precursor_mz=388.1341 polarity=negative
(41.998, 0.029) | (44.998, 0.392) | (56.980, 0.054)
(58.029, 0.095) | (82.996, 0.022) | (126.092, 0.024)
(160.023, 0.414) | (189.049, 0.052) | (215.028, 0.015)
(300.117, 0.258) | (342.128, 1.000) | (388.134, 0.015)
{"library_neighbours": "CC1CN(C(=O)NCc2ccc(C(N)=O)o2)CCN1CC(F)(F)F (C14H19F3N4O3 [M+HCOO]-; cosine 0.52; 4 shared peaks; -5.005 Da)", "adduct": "[M+HCOO]-", "candidate_formulas": "C10H23ClFN7OS (+0.5 ppm), C18H21N3O2S (+1.3 ppm), C13H22ClN7S (+3.8 ppm); 28 CHNOPSFCl formulas within 5 ppm", "formula": "C18H21N3O2S", "precursor_ion": "C19H22N3O4S-", "fragments": "342.128 C18H20N3O2S-; 300.117 C16H18N3OS-; 189.049 C10H9N2S-; 160.023 C9H6NS-; 58.029 C2H4NO-", "diagnostic_ions": "41.998 = cyanate", "smiles": "CC(=O)N1CCC(C(=O)NCc2ccnc(-c3cccs3)c2)CC1", "instrument": "Orbitrap ID-X, MSn scans merged into one pseudo-MS2", "collision_energy": "stepped or merged NCE 15/20/40/60"}
